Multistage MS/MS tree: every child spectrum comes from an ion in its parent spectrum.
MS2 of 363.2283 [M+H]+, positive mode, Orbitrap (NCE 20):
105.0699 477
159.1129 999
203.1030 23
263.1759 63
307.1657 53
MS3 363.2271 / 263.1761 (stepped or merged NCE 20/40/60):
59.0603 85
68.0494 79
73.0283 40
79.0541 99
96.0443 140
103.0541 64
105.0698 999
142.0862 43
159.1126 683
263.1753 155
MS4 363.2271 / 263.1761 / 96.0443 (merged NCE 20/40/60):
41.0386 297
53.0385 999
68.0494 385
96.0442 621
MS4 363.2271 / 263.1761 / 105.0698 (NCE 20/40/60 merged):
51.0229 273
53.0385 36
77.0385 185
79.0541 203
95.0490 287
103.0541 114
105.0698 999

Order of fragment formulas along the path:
C20H31N2O4+, minus C5H8O2 gives C15H23N2O2+, minus C10H17NO gives C5H6NO+
C20H31N2O4+, minus C5H8O2 gives C15H23N2O2+, minus C7H14N2O2 gives C8H9+
{"formula": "C20H30N2O4", "smiles": "CCOC(=O)C1CN(C(=O)OC(C)(C)C)CC1NC(C)c1ccccc1"}
